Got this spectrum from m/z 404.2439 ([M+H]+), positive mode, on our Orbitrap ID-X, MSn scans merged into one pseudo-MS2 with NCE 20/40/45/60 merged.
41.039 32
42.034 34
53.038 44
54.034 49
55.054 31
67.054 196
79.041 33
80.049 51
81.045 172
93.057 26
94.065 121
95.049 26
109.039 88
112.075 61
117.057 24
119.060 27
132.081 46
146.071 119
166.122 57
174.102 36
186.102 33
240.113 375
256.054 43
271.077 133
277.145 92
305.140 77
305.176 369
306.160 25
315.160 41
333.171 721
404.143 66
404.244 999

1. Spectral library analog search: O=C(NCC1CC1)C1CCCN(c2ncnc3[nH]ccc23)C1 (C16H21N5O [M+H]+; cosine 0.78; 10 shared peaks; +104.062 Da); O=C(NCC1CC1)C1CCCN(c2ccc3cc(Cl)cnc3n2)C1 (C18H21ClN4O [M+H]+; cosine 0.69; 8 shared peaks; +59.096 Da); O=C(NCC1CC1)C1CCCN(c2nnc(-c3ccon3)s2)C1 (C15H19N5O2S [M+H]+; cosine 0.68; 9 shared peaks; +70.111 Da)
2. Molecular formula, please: C24H29N5O
3. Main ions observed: 333.171 C20H21N4O+; 305.176 C19H21N4+; 67.054 C5H7+
4. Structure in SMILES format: Cc1ccc(-c2cc3c(N4CCCC(C(=O)NCC5CC5)C4)nccn3n2)c(C)c1
